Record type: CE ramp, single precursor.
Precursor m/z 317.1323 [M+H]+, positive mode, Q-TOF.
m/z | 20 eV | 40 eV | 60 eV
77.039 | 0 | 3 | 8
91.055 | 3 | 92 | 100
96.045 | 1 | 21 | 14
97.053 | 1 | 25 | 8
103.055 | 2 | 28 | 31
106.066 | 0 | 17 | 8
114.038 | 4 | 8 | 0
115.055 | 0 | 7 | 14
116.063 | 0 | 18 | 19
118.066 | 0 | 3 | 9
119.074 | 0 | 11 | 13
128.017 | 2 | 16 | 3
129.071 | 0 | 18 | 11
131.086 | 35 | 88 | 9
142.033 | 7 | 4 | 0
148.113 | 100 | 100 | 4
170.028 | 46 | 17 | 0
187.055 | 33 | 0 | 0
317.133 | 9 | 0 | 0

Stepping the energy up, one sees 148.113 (C10H14N+) lose its lead to 91.055 (C7H7+).
{"fragments": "170.028 C7H8NO2S+, 148.113 C10H14N+, 131.086 C10H11+, 129.071 C10H9+, 128.017 C5H6NOS+, 119.074 C8H9N+, 116.063 C9H8+, 115.055 C9H7+", "formula": "C17H20N2O2S", "smiles": "Cc1cc(CSCC(=O)NCC2(c3ccccc3)CC2)on1"}
